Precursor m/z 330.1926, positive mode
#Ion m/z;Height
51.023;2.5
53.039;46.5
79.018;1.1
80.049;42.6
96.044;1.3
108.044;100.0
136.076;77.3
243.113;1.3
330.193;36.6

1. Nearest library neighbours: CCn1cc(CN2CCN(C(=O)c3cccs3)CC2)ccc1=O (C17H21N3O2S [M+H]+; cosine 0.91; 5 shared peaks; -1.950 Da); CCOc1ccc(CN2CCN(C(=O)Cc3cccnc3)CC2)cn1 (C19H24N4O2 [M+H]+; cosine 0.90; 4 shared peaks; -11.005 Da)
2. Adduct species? [M+H]+
3. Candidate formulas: C17H23N5O2 (+0.5 ppm), C17H31NOS2 (+1.9 ppm), C11H29Cl2N7 (-2.5 ppm); 13 CHNOPSFCl formulas within 5 ppm
4. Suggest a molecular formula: C17H23N5O2
5. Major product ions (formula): 136.076 C8H10NO+; 108.044 C6H6NO+; 80.049 C5H6N+; 53.039 C4H5+
6. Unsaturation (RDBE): 9
7. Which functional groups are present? amide, tertiary amine, pyridine, pyrrolidine, pyrazole
8. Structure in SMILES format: CCOc1ccc(CN2CCC(NC(=O)c3ccnn3C)C2)cn1
9. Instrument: Orbitrap ID-X, MSn scans merged into one pseudo-MS2
10. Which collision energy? merged NCE 15/20/30/40/60
